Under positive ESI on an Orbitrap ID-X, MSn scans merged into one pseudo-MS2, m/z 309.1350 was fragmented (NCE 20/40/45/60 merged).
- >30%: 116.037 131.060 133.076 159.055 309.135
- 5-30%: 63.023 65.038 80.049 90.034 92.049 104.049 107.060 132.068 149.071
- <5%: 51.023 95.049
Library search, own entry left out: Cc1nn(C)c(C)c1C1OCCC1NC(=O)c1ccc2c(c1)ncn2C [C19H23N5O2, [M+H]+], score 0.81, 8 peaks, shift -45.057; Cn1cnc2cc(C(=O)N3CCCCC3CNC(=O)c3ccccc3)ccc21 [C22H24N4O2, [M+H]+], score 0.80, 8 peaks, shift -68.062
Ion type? [M+H]+
Molecular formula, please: C17H16N4O2
Compound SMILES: CC(=O)Nc1ccc(NC(=O)c2cccc3ncn(C)c23)cc1
